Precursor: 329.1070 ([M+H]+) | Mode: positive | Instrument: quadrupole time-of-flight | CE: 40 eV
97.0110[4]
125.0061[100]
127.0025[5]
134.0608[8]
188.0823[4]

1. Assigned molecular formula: C16H16N4O2S
2. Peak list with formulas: 188.0823 C10H10N3O+, 125.0061 C6H5OS+, 97.0110 C5H5S+
3. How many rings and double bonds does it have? 11
4. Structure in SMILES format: COc1ccc(-c2nc(CNC(=O)c3ccc(C)s3)n[nH]2)cc1
